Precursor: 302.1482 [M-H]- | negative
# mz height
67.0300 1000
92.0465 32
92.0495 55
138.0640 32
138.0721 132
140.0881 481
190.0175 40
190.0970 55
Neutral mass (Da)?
303.1558
Formulas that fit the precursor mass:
C12H17N9O (-0.4 ppm), C14H20F3N3O (-1.2 ppm), C11H21F4N3O2 (-5.0 ppm), C12H25F3NO2P (-6.7 ppm), C13H25ClF3NO (-7.3 ppm); 20 CHNOPSFCl formulas within 10 ppm
Formula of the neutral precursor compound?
C14H20F3N3O
Main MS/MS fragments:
140.0881 C8H11FN-, 138.0721 C8H9FN-, 67.0300 C3H3N2-
Annotated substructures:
amide; pyrazole; trifluoromethyl
Please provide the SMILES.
O=C(CCn1cccn1)NC1CCCCC1CC(F)(F)F
Instrument:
Bruker timsTOF Pro 2
Which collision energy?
40 eV
